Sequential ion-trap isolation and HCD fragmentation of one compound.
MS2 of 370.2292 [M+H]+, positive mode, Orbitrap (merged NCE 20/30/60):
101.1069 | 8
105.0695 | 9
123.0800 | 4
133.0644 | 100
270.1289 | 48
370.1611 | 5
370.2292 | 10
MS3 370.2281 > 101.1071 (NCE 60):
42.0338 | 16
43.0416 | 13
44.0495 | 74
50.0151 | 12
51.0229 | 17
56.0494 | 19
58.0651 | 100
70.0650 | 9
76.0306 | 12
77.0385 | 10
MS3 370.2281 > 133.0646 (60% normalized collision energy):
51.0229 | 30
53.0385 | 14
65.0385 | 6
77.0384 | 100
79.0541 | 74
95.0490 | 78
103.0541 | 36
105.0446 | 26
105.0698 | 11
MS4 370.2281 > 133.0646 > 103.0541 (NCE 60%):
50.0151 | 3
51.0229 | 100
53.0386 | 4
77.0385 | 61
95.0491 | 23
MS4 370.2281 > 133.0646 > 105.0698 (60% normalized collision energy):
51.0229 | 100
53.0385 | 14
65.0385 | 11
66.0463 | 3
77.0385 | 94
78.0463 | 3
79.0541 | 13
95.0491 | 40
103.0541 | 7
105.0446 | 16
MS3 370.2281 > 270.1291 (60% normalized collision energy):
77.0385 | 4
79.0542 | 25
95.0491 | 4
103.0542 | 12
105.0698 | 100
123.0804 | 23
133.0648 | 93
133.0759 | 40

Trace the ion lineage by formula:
C22H29FN3O+ -(C17H16FNO)-> C5H13N2+
C22H29FN3O+ -(C13H20FN3)-> C9H9O+ -(CH2O)-> C8H7+
C22H29FN3O+ -(C13H20FN3)-> C9H9O+ -(CO)-> C8H9+
C22H29FN3O+ -(C5H12N2)-> C17H17FNO+
1. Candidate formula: C22H28FN3O
2. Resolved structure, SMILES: Cc1ccc(C(=O)NCC(c2ccc(F)cc2)N2CCN(C)CC2)cc1C
